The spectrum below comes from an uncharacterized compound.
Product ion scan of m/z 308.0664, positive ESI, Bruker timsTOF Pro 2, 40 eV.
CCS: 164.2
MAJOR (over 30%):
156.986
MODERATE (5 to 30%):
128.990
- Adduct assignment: [M+H]+
- Mass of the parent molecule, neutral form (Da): 307.0587
- Ion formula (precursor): C13H14ClF3NO2+
- Key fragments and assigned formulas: 156.986 C7H3ClFO+; 128.990 C6H3ClF+
- Lost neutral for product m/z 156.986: C6H11F2NO
- Deduce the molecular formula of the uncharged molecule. C13H13ClF3NO2
- What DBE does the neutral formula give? 6
- Identify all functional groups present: amide, alcohol, benzene ring, piperidine, aryl fluoride, aryl chloride
- 2D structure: C(F)(F)C1(O)CCN(C(=O)c2cc(Cl)ccc2F)CC1
